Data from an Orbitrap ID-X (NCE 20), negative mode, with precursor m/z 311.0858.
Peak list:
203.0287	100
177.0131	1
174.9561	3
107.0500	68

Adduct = [M-H]-
Neutral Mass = 312.0932
Formula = C17H16N2O2S
Fragments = 203.0287 C10H7N2OS-; 107.0500 C7H7O-
Smiles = Cc1cccc(OCCSc2nc(=O)c3ccccc3[nH]2)c1
